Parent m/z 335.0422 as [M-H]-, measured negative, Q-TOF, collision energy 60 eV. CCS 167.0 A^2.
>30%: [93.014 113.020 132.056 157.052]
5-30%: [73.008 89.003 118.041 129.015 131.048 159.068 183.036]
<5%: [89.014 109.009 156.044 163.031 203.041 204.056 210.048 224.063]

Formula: C14H10F2N4O2S
Smiles: O=S(=O)(Nc1cccnc1-n1cccn1)c1ccc(F)cc1F
